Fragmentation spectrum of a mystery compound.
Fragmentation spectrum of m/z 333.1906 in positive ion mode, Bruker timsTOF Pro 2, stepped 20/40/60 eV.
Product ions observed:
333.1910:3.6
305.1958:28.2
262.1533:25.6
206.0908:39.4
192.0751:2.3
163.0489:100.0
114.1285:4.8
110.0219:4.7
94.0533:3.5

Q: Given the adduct [M+H]+, what is the neutral mass? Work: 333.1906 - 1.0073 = 332.1833 Da.
For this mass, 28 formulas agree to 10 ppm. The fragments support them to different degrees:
C15H23F3N4O +2.8 ppm, 100%
C13H20N10O +3.5 ppm, 100%
C12H24N6O5 +7.5 ppm, 100%
C10H26F2N6O2S +8.2 ppm, 98%
Equally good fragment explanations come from C15H23F3N4O and C13H20N10O. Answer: C15H23F3N4O, with +2.8 ppm error and RDBE 5.
Product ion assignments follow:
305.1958 C14H24F3N4+, loss of carbon monoxide (CO)
262.1533 C12H19F3N3+, loss of C3H5NO
206.0908 C8H11F3N3+, loss of C7H13NO
163.0489 C6H6F3N2+, loss of C9H18N2O
114.1285 C7H16N+, loss of C8H8F3N3O
Structure: CC(C)CC1C(=O)NCCCN1Cc1ccn(CC(F)(F)F)n1 (C15H23F3N4O).
